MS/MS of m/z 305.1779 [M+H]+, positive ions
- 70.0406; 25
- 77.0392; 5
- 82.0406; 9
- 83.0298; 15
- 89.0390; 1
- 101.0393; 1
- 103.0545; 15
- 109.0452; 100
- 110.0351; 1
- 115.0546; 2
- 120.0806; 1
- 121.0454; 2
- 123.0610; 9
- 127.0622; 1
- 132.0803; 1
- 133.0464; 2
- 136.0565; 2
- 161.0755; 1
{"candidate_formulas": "C18H25ClN2 (0.0 ppm), C16H21FN4O (+2.2 ppm), C16H24N4S (-5.1 ppm), C10H23F3N4O3 (-5.3 ppm), C9H18F2N10 (+7.3 ppm); 17 CHNOPSFCl formulas within 10 ppm", "formula": "C16H21FN4O", "fragments": "109.0452 C7H6F+, 103.0545 C8H7+, 70.0406 C2H4N3+", "diagnostic_ions": "109.0452 = fluorobenzyl", "rdbe": "8", "smiles": "CC(C)(C)CC(NC(=O)Cn1ccnn1)c1ccc(F)cc1", "instrument": "Bruker timsTOF Pro 2", "collision_energy": "60 eV", "ccs": "184.3"}
